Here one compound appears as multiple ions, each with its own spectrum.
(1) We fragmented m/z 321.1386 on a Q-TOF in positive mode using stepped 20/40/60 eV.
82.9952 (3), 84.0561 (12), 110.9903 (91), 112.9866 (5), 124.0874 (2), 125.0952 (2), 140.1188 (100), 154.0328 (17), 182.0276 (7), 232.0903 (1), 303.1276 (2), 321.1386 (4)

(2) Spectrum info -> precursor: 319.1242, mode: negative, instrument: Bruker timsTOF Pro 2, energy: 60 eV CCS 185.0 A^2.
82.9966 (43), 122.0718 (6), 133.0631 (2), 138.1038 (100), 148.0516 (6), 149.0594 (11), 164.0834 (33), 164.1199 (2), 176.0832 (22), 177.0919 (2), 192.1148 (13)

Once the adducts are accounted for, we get 320.1313 from 321.1386 as [M+H]+, 320.1315 from 319.1242 as [M-H]-.
Q: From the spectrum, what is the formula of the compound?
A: C15H20N4O2S
Q: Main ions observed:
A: from the [M-H]- precursor, 192.1148 C10H14N3O-; 176.0832 C9H10N3O-; 164.0834 C8H10N3O-; 138.1038 C7H12N3-; 82.9966 C4H3S-
Q: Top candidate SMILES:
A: CC(NC(=O)c1cccs1)C(=O)Nc1cc(C(C)(C)C)n[nH]1
Q: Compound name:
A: N-(3-tert-butyl-1H-pyrazol-5-yl)-2-[(thiophen-2-yl)formamido]propanamide
